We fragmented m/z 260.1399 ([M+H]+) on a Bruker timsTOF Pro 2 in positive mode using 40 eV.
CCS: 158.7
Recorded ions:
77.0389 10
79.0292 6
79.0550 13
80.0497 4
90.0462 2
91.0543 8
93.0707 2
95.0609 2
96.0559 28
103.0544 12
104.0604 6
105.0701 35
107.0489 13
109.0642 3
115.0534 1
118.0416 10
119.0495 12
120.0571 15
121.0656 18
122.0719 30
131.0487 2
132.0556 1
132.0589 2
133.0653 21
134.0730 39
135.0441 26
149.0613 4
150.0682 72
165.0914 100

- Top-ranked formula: C14H17N3O2
- Elucidated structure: COc1ccc(C(C)Nc2ncccn2)cc1OC
